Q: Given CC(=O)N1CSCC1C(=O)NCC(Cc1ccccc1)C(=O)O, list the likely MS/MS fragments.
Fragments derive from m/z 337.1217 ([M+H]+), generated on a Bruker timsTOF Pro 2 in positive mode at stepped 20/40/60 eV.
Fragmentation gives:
dominant (30-100%): 88.022 [C3H6NS+] 117.071 [C9H9+] 130.033 [C5H8NOS+] 158.028 [C6H8NO2S+]
intermediate (5-30%): 115.055 [C9H7+] 145.066 [C10H9O+] 277.101 [C14H17N2O2S+] 319.111 [C16H19N2O3S+]
